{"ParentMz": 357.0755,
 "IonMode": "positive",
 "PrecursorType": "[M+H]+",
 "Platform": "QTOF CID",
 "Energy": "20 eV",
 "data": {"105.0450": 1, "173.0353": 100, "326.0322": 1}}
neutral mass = 356.0676
formula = C17H13ClN4O3
fragments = 173.0353 C9H5N2O2+
smiles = CNC(=O)c1cc(NC(=O)c2cnc3ccccn3c2=O)ccc1Cl
